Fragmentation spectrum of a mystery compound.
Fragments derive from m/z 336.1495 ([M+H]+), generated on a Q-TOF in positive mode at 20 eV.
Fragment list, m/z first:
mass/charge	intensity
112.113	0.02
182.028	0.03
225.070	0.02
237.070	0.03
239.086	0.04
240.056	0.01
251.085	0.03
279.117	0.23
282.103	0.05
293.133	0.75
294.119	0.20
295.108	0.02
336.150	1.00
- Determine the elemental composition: C15H21N5O2S
- Propose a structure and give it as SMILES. CC(C)N(C1CCC1)S(=O)(=O)c1cccc(-c2nnnn2C)c1
